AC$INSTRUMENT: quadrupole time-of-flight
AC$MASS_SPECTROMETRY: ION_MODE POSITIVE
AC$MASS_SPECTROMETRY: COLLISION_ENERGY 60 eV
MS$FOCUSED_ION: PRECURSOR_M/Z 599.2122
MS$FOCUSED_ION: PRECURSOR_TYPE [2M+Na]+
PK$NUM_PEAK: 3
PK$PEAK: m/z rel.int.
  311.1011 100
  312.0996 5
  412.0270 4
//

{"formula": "C15H16N2O4", "fragments": "311.1011 C15H16N2NaO4+", "smiles": "NC(=O)C1COCCN1C(=O)Cc1coc2ccccc12"}
